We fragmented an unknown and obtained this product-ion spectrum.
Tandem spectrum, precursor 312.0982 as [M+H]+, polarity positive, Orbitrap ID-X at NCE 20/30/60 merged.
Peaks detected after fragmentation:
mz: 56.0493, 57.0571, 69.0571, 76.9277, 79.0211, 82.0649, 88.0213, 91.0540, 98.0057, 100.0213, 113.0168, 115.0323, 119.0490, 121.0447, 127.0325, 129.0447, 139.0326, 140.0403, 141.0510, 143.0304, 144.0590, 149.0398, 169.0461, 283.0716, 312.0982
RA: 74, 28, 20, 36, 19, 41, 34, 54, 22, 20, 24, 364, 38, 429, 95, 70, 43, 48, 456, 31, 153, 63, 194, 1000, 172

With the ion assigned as [M+H]+, the free molecule has mass 312.0982 - 1.0073 = 311.0909.
Accurate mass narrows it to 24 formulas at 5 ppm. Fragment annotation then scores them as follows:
C14H15F2N3OS +1.7 ppm, 99%
C11H16F3N3O2S -2.0 ppm, 95%
C12H17F3NO3P +3.6 ppm, 93%
Best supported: C14H15F2N3OS, mass error +1.7 ppm, RDBE 8.
Main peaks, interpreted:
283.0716 C13H13F2N2OS+, loss of CH3N
169.0461 C9H7F2O+, loss of C5H9N3S
141.0510 C8H7F2+, loss of C6H9N3OS
121.0447 C8H6F+, loss of C6H10FN3OS
115.0323 C4H7N2S+, loss of C10H9F2NO
Substructures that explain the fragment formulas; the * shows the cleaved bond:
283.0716 *Cc1c[nH]c(=S)n1C1COc2c(F)cc(F)cc2C1
169.0461 *C1COc2c(F)cc(F)cc2C1
115.0323 *Cc1c[nH]c(=S)n1*
The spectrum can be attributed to Etamicastat, C14H15F2N3OS, NCCc1c[nH]c(=S)n1C1COc2c(F)cc(F)cc2C1.
